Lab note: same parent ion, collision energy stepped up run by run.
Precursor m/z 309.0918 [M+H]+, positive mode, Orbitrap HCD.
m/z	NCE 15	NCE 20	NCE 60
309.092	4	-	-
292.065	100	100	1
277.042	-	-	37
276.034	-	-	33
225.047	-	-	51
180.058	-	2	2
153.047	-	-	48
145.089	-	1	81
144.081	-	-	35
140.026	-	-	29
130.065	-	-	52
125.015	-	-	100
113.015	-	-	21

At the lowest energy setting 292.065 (C16H16Cl2N+) is the base peak; at the highest, 125.015 (C7H6Cl+) is.
{"fragments": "292.065 C16H16Cl2N+; 277.042 C15H13Cl2N+; 276.034 C15H12Cl2N+; 145.089 C10H11N+; 144.081 C10H10N+; 140.026 C7H7ClN+; 125.015 C7H6Cl+; 113.015 C6H6Cl+", "formula": "C16H18Cl2N2", "smiles": "CC(N)(c1ccc(Cl)cc1)C(C)(N)c1ccc(Cl)cc1"}
